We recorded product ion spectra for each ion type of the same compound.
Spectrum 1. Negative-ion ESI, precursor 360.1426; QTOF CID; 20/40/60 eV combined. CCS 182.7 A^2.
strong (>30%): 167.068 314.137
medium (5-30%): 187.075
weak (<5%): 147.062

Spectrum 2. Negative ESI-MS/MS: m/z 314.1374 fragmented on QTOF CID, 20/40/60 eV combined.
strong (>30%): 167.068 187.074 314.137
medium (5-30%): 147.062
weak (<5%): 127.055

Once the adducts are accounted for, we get 315.1444 from 360.1426 as [M+HCOO]-, 315.1447 from 314.1374 as [M-H]-.
Q: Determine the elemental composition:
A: C16H20F3NO2
Q: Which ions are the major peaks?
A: from the [M-H]- precursor, 187.074 C10H10F3-, 167.068 C10H9F2-, 147.062 C10H8F-
Q: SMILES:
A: CC(C)(CNC(=O)C1CCOC1)c1ccc(C(F)(F)F)cc1
